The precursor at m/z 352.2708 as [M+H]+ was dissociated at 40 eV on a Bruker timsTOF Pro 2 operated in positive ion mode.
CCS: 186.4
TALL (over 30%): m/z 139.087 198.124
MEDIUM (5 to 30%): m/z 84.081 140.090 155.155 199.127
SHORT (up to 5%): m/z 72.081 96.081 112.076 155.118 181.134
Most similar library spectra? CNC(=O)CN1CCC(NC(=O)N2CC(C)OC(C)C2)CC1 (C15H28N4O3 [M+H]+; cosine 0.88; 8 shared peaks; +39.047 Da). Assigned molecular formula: C18H33N5O2. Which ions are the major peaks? 198.124 C9H16N3O2+, 155.155 C9H19N2+, 139.087 C7H11N2O+, 84.081 C5H10N+. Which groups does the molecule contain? amide; tertiary amine; urea; piperidine; pyrrolidine. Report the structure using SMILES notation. CNC(=O)CN1CCC(NC(=O)N2CCCC(N3CCCC3)C2)CC1.
